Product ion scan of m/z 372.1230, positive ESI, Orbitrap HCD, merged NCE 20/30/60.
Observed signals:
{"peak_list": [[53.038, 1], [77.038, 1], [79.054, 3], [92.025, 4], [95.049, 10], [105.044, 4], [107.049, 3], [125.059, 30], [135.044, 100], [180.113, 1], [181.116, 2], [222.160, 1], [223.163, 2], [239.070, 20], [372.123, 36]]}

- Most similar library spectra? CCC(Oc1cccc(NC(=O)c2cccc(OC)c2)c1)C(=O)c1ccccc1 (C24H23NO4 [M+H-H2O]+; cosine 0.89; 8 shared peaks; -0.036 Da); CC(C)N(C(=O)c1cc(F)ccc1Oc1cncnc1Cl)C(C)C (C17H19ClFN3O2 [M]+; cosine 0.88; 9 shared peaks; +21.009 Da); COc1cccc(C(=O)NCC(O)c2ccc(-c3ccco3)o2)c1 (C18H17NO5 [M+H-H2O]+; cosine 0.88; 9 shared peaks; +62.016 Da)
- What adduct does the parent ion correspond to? [M+H]+
- Best-fit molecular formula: C23H17NO4
- Formula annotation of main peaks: 135.044 C8H7O2+, 95.049 C6H7O+, 92.025 C6H4O+
- The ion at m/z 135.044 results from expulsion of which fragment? C15H11NO2
- Which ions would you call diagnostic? 135.044 = methylenedioxybenzyl or methoxybenzoyl
- Deduced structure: COc1cccc(C(=O)Nc2oc3ccccc3c(=O)c2-c2ccccc2)c1
